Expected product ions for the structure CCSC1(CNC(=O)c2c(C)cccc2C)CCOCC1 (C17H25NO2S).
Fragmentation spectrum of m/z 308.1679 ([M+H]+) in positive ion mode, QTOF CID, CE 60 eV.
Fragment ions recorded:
(133.0652,15%); (105.0703,100%); (103.0546,28%); (97.0649,3%); (79.0547,36%); (77.0392,34%); (67.0542,2%)
Ion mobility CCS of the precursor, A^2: 173.6
